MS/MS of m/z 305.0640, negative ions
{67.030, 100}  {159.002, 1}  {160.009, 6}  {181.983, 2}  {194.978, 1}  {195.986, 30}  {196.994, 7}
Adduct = [M-H]-
Candidate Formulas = C8H19O10P (-1.0 ppm), C11H16ClFN4OS (-1.5 ppm), C14H15ClN4S (+2.2 ppm), C12H6N10O (-4.3 ppm), C10H14F4O6 (-4.5 ppm); 34 CHNOPSFCl formulas within 5 ppm
Formula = C14H15ClN4S
Groups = benzene ring; imidazole; thiazole; aryl chloride
Smiles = Cc1cc(Cl)cc2sc(NCCCn3ccnc3)nc12
Instrument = Orbitrap ID-X
Collision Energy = 60% (normalized)
